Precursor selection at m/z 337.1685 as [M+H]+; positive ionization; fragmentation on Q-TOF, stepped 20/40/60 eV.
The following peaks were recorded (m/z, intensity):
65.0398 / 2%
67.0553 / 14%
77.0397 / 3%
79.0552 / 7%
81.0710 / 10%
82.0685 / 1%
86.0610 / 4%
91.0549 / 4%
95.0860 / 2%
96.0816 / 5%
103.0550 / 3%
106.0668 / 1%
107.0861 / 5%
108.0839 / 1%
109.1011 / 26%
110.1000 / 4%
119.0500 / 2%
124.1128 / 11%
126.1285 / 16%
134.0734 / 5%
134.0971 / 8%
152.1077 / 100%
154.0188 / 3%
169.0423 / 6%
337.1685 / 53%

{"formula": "C18H25ClN2O2", "smiles": "COc1cc(CCNC(=O)N2CCCC3(CCC3)C2)ccc1Cl", "name": "N-[2-(4-chloro-3-methoxyphenyl)ethyl]-6-azaspiro[3.5]nonane-6-carboxamide"}
